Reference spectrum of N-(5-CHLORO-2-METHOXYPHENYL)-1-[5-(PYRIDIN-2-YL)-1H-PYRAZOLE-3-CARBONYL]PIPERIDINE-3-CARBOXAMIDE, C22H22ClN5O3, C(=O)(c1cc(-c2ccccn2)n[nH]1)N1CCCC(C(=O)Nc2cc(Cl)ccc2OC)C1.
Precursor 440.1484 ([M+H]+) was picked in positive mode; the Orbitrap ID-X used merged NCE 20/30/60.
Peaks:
- +++ (30-100%): 116.0492,190.0610,283.1193,440.1485
- ++ (5-30%): 84.0805,134.0598,172.0505
- + (0-5%): 89.0383,255.1239
